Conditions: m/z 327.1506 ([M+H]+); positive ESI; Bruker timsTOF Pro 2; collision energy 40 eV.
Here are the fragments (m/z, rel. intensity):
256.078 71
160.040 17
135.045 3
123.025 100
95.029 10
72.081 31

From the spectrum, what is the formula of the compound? C19H19FN2O2. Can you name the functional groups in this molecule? amide, benzene ring, pyrrolidine, aryl fluoride. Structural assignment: C1CCCN1C(=O)c1c(C)cccc1NC(=O)c1cccc(F)c1.
